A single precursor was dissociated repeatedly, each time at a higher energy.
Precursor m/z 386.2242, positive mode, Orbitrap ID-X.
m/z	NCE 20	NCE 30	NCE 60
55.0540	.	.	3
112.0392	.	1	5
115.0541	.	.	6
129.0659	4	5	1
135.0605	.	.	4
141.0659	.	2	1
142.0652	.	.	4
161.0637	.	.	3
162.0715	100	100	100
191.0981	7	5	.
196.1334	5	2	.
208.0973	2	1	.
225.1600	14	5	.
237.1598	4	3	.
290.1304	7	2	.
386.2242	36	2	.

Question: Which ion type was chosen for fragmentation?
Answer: [M+H]+
Question: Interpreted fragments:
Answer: 225.1600 C12H21N2O2+, 162.0715 C10H9FN+
Question: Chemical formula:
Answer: C22H28FN3O2
Question: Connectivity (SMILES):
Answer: O=C(NC1CCCCCC1)C1CC(=O)N(CCc2c[nH]c3ccc(F)cc23)C1
